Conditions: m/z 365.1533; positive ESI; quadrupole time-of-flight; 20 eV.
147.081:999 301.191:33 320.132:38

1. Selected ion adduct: [M+H]+
2. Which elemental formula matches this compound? C18H24N2O4S
3. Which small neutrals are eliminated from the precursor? CH3NO (formamide (or NH3 + CO)) to 320.132
4. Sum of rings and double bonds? 8
5. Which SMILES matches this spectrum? c1cc(CCS(=O)(=O)N2CC3CCCC3C2C(N)=O)cc2c1OCC2
